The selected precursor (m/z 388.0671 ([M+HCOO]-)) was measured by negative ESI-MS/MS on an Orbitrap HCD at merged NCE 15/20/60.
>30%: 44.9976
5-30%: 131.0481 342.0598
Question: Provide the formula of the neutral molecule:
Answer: C17H18BrN3
Question: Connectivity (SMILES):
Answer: CCCn1c(CNc2ccc(Br)cc2)nc2ccccc21
